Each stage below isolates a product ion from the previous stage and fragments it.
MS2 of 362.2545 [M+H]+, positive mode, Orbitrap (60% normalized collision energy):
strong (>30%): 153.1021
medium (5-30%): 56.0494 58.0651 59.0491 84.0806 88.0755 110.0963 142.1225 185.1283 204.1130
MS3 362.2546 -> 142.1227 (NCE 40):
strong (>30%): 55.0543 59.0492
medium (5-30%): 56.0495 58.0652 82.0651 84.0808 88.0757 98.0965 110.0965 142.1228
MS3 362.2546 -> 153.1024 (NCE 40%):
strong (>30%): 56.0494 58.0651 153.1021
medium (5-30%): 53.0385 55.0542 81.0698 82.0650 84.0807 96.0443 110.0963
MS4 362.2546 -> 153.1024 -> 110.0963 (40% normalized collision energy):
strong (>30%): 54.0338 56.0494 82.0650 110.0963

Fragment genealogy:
C19H32N5O2+ -(C11H16N4O)-> C8H16NO+
C19H32N5O2+ -(C11H19N3O)-> C8H13N2O+ -(CHNO)-> C7H12N+
{"formula": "C19H31N5O2", "smiles": "COCCN1CCC(NC(=O)N2CCc3cnc(C(C)C)nc3C2)CC1"}
